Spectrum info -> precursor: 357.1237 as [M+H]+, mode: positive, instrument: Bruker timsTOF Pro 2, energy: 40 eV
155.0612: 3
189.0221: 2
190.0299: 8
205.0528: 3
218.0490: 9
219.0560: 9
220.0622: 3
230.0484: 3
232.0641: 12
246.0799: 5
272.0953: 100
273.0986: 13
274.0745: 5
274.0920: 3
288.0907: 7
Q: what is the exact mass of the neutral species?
356.1152
Neutral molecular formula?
C17H17ClN6O
Determine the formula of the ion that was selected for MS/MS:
C17H18ClN6O+
Label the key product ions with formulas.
272.0953 C15H15ClN3+, 232.0641 C12H11ClN3+, 218.0490 C11H9ClN3+
Which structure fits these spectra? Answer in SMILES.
OC1(Cn2ccnn2)CCN(c2ccnc(-c3cccc(Cl)c3)n2)C1
